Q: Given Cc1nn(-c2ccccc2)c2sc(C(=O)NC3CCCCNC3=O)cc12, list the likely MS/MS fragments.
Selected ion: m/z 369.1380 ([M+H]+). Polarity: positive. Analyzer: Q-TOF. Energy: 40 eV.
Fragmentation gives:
241.044 100
213.049 68
258.071 58
215.064 29
84.081 23
243.049 18
182.084 17
128.050 10
172.022 8
200.041 8
169.077 7
155.082 5
212.041 4
127.088 3
200.017 3
186.038 3
369.141 2
181.076 2
226.099 2
227.029 2
